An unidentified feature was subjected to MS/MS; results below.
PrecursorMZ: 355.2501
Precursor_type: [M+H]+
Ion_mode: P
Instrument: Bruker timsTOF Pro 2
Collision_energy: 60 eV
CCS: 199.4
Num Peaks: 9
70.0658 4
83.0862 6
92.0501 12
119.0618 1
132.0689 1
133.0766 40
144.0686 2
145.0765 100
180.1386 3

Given [M+H]+, one obtains M = 355.2501 - 1.0073 = 354.2428 Da.
Taking C21H30N4O from the 21 candidates at 10 ppm (+2.4 ppm error, RDBE 9).
Assigned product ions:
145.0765 C9H9N2+, loss of C12H22N2O
133.0766 C8H9N2+, loss of C13H22N2O
92.0501 C6H6N+, loss of C15H25N3O
83.0862 C6H11+, loss of C15H20N4O
70.0658 C4H8N+, loss of C17H23N3O
Explained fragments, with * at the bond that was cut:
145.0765 *Cc1cnc2cc(C)ccn12
133.0766 *c1cnc2cc(C)ccn12
83.0862 *C1CCCCC1
With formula C21H30N4O, the structure that explains the spectrum is Cc1ccn2c(CN3CCC(NC(=O)C4CCCCC4)CC3)cnc2c1.
